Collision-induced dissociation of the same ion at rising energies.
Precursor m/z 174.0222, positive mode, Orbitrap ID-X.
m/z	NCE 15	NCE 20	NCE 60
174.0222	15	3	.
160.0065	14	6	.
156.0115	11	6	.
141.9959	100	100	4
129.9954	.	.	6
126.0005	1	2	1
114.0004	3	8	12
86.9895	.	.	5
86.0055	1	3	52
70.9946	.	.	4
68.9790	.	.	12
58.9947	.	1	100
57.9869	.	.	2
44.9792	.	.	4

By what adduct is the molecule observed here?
[M+H]+
Which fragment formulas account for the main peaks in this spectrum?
160.0065 C5H6NO3S+, 156.0115 C6H6NO2S+, 141.9959 C5H4NO2S+, 114.0004 C4H4NOS+, 86.0055 C3H4NS+, 68.9790 C3HS+
Identify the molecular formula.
C6H7NO3S
Which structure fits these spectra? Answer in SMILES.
COCc1ncsc1C(=O)O
